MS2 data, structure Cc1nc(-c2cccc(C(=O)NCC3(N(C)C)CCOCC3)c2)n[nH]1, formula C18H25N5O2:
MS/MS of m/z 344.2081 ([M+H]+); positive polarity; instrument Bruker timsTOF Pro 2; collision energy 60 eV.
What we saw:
186.0668:20; 160.0862:3; 158.0719:100; 131.0604:6; 117.0449:17
104.0492:2; 103.0544:5; 97.0650:2; 90.0341:11
